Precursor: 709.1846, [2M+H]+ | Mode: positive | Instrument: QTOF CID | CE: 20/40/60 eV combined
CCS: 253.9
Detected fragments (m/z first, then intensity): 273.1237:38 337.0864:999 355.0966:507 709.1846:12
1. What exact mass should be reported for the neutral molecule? 354.0886
2. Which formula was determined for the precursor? C30H37N4O12S2+
3. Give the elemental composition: C15H18N2O6S
4. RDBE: 8
5. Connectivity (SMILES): Cc1cc(S(=O)(=O)N2CCC3OCC(=O)NC3C2)ccc1C(=O)O
6. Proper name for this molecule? rac-4-{[(4aR,8aR)-3-oxo-octahydro-2H-pyrido[4,3-b][1,4]oxazin-6-yl]sulfonyl}-2-methylbenzoic acid
